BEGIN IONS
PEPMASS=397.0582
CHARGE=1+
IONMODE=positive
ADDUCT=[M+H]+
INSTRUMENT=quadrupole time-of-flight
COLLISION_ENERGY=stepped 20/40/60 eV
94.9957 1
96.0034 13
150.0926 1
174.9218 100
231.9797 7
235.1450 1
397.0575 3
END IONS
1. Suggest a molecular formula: C17H21BrN2O2S
2. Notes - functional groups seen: amide, tertiary amine, benzene ring, thiophene, aryl bromide
3. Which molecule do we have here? 2-{[(5-bromothiophen-2-yl)methyl](methyl)amino}-N-(2-ethoxyphenyl)propanamide
4. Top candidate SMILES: c1(CN(C)C(C)C(=O)Nc2ccccc2OCC)ccc(Br)s1
